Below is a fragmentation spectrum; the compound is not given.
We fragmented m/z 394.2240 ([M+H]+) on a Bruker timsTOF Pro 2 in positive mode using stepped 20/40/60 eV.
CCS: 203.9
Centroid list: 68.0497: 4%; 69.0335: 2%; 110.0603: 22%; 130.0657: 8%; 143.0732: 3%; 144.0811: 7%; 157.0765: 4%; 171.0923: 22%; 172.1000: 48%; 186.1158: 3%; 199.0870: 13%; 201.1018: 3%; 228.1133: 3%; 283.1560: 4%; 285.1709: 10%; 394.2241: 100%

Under [M+H]+, neutral M equals 394.2240 - 1.0073 = 393.2167 Da.
Formula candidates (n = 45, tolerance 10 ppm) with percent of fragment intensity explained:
C22H27N5O2 +0.6 ppm, 100%
C19H28FN5O3 -2.3 ppm, 97%
C17H28ClN9 +2.8 ppm, 84%
C20H32N3O3P -3.6 ppm, 89%
C19H31N5O2S -7.9 ppm, 97%
C22H27N5O2 was retained as the molecular formula: +0.6 ppm, RDBE 12, best fragment agreement.
Product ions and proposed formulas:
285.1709 C16H21N4O+, loss of C6H7NO
283.1560 C16H19N4O+, loss of C6H9NO
199.0870 C12H11N2O+, loss of C10H17N3O
172.1000 C11H12N2+, loss of C11H16N3O2
171.0923 C11H11N2+, loss of C11H17N3O2
157.0765 C10H9N2+, loss of C12H19N3O2
130.0657 C9H8N+, loss of C13H20N4O2
110.0603 C6H8NO+, loss of C16H20N4O
68.0497 C4H6N+, loss of C18H22N4O2
Fragment-to-structure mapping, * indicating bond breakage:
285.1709 *N1CCN(C(=O)c2cc(N(C)C)nc3ccccc23)CC1
283.1560 *N1CCN(C(=O)c2cc(N(C)C)nc3ccccc23)CC1
199.0870 *C(=O)c1cc(N(C)C)nc2ccccc12
172.1000 *c1cc(N(C)C)nc2ccccc12
Correct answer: Cc1noc(C)c1CN1CCN(C(=O)c2cc(N(C)C)nc3ccccc23)CC1 with formula C22H27N5O2
